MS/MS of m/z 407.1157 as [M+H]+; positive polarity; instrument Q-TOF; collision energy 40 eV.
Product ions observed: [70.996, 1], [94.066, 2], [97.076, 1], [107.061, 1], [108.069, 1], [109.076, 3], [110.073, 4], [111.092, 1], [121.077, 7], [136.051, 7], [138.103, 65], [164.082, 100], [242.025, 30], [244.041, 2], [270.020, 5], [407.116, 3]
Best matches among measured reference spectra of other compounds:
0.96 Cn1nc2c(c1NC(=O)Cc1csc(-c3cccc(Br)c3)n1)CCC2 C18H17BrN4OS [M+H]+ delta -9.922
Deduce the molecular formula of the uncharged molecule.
C19H17F3N4OS
Annotated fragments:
270.020 C12H7F3NOS+, 242.025 C11H7F3NS+, 164.082 C8H10N3O+, 138.103 C7H12N3+, 136.051 C6H6N3O+, 121.077 C7H9N2+
What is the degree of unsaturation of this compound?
12
Structure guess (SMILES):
Cn1nc2c(c1NC(=O)Cc1csc(-c3ccc(C(F)(F)F)cc3)n1)CCC2
